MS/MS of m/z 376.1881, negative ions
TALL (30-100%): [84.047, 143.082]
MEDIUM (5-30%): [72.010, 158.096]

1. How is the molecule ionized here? [M+HCOO]-
2. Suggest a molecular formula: C18H25N3O3
3. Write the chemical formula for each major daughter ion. 158.096 C11H12N-; 143.082 C6H11N2O2-; 84.047 C4H6NO-; 72.010 C2H2NO2-
4. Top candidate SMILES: NC(=O)C1CCC(CNC(=O)NC2CCCC2c2ccccc2)O1
5. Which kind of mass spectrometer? Bruker timsTOF Pro 2
6. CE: 60 eV
7. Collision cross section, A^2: 186.2
